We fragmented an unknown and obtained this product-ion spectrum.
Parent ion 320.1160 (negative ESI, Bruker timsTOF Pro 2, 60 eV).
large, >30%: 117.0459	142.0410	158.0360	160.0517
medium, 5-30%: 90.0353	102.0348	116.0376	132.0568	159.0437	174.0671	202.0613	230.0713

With [M-H]- as the ion type, we get M = 320.1160 + 1.0073 = 321.1233.
Candidates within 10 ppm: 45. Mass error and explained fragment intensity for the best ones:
C14H16FN5O3 -1.4 ppm, 100%
C17H15N5O2 +2.2 ppm, 100%
C12H13F2N9 -9.1 ppm, 100%
C12H13F2N9 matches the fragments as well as C17H15N5O2; still, the formula is C17H15N5O2 (+2.2 ppm, RDBE 13).
Observed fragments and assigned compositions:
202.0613 C10H8N3O2-, loss of C7H6N2
174.0671 C9H8N3O-, loss of C8H6N2O
160.0517 C8H6N3O-, loss of C9H8N2O
158.0360 C8H4N3O-, loss of C9H10N2O
142.0410 C8H4N3-, loss of C9H10N2O2
132.0568 C7H6N3-, loss of C10H8N2O2
117.0459 C7H5N2-, loss of C10H9N3O2
116.0376 C7H4N2-, loss of C10H10N3O2
102.0348 C7H4N-, loss of C10H10N4O2
Fragment-to-structure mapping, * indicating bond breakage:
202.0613 *C(=O)Nc1[nH]nc(-c2ccc(C)o2)c1C
174.0671 *Nc1[nH]nc(-c2ccc(C)o2)c1C
160.0517 *NC(=O)c1cccc2cn[nH]c12
158.0360 *NC(=O)c1cccc2cn[nH]c12
Conclusion: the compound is O=C(Nc1[nH]nc(-c2ccc(C)o2)c1C)c1cccc2cn[nH]c12, formula C17H15N5O2.
